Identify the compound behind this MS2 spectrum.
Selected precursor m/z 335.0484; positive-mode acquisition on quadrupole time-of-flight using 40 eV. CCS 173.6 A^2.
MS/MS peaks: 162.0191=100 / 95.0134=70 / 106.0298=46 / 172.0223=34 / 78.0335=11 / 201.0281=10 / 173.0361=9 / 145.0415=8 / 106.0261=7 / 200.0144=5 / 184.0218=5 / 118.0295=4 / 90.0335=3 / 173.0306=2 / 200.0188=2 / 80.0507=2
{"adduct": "[M+H]+", "formula": "C15H8F2N2O5", "smiles": "c12cc(NC(=O)c3cc(-c4ccco4)on3)ccc1OC(F)(F)O2"}
